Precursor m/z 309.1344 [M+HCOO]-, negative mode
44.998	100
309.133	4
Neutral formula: C15H20O4. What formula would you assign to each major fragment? 44.998 CHO2-. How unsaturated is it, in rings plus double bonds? 6. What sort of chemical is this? Lipids and lipid-like molecules > Prenol lipids > Terpene lactones. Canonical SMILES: C=C1C(=O)OC2C1C(O)CC1(C)C(O)CC=C(C)C21. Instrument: Orbitrap ID-X. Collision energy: stepped or merged NCE 15/20/60.
